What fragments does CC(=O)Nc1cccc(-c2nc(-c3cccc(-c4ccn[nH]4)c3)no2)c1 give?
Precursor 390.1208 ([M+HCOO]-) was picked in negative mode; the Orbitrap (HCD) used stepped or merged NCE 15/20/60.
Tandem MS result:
<mz>41.998 44.998 117.045 140.050 159.056 168.056 183.067 273.090 274.097 301.096 302.104 344.115</mz>
<intensity>4 8 4 4 12 18 14 11 9 4 5 100</intensity>
<assignment>"CNO-" "" "C7H5N2-" "" "" "" "" "" "" "" "C17H12N5O-" "C19H14N5O2-"</assignment>
